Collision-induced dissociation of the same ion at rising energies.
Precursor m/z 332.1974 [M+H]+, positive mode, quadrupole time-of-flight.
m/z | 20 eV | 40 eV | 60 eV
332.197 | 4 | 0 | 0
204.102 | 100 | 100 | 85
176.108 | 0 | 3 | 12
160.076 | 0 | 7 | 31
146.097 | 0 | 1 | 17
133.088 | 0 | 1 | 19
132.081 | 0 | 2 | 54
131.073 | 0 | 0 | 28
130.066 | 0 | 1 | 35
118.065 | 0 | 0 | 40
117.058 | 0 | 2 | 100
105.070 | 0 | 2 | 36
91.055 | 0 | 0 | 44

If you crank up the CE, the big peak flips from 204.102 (C12H14NO2+) to 117.058 (C8H7N+).
- So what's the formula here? C18H25N3O3
- Known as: 3-methyl-N-(2-methyl-6-oxopiperidin-3-yl)-4-(morpholin-4-yl)benzamide
- SMILES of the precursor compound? Cc1cc(C(=O)NC2CCC(=O)NC2C)ccc1N1CCOCC1
